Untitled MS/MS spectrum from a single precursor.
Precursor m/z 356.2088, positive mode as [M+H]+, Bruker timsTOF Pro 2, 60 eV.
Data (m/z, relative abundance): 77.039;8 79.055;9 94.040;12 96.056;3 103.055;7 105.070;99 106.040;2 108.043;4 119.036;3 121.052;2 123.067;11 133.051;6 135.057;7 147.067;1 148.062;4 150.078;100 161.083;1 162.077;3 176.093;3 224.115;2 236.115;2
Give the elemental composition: C19H25N5O2
Inferred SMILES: Cc1ccc(CC(C)N(C)c2ncnc3c2ncn3C(CO)CO)cc1
